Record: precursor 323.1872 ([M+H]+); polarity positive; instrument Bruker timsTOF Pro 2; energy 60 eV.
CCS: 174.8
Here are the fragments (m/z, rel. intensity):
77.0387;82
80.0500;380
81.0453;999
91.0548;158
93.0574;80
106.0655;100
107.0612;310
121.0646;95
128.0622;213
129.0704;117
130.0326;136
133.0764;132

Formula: C19H22N4O
Groups: urea, benzene ring, piperidine, pyrazole
Smiles: O=C(NC1C2Cc3ccccc3C21)N1CCCC(c2cn[nH]c2)C1
